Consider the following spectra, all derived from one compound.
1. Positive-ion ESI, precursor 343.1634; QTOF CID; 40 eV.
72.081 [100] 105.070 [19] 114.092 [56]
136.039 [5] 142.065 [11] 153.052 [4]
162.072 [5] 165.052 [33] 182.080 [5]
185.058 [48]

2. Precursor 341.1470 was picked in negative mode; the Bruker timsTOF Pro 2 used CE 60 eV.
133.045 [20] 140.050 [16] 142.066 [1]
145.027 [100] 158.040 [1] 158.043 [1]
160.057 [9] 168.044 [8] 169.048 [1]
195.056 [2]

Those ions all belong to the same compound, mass 342.1561 from 343.1634 as [M+H]+, 342.1543 from 341.1470 as [M-H]-.
FORMULA: C17H21F3N2O2
FRAGMENTS: from the [M-H]- precursor, 160.057 C10H7FN-; 145.027 C7H4F3-; 140.050 C10H6N-; 133.045 C9H6F-
SMILES: CC(=O)NC(C(=O)NC1CC1c1ccccc1C(F)(F)F)C(C)C
